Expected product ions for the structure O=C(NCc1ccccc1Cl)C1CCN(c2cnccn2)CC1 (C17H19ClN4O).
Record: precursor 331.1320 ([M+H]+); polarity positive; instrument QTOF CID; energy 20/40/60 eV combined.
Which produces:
Large (30-100%) | 162.103 [C9H12N3+] 190.098 [C10H12N3O+] 331.132 [C17H20ClN4O+]
Medium (5-30%) | 81.045 [C4H5N2+] 82.065 [C5H8N+] 108.056 [C5H6N3+] 125.016 [C7H6Cl+] 134.072 [C7H8N3+]
Small (0-5%) | 79.030 [C4H3N2+] 80.050 [C5H6N+] 106.066 [C7H8N+] 145.077 [C9H9N2+]
